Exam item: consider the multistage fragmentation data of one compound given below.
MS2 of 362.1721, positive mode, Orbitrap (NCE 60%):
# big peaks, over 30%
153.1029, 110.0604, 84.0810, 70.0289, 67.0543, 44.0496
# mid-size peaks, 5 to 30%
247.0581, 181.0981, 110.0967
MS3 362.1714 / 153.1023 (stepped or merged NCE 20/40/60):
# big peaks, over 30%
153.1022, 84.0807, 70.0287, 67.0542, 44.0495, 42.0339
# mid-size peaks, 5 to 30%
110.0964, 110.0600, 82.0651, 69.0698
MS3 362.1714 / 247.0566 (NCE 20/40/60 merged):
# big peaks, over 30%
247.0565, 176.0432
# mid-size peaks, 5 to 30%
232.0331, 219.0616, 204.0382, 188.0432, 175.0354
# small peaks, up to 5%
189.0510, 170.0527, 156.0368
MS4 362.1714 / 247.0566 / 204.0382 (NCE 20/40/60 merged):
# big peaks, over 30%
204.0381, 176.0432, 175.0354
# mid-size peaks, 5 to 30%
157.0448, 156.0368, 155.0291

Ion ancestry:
C18H24N3O5+, minus C10H11NO4 gives C8H13N2O+
{"adduct": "[M+H]+", "formula": "C18H23N3O5", "smiles": "CC(C(=O)Nc1ccc(OC)c(OC)c1)N1C(=O)NC2(CCCC2)C1=O"}
